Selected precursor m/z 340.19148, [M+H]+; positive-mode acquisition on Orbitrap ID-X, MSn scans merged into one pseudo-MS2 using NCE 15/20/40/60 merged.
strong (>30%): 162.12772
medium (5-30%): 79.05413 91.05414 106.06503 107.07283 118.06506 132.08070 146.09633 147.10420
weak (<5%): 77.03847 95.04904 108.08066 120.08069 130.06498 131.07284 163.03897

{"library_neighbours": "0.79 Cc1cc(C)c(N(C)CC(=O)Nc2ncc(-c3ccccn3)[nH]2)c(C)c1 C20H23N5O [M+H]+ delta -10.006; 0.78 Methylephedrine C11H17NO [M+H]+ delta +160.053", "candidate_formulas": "C21H25NO3 (+2.2 ppm), C19H27F2NS (+2.9 ppm), C11H26FN7O2S (-3.2 ppm); 16 CHNOPSFCl formulas within 5 ppm", "formula": "C21H25NO3", "smiles": "COC(=O)c1ccc(C(=O)CC(Nc2ccc(C)cc2)C(C)C)cc1"}
